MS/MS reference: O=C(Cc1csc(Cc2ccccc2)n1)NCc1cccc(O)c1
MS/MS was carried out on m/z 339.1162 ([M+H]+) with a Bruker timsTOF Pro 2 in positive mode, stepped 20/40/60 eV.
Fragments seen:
- big peaks: 107.0493; 188.0534; 339.1166
- mid-size peaks: 77.0386; 79.0543; 91.0543; 216.0483; 294.0945
Collision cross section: 186.1
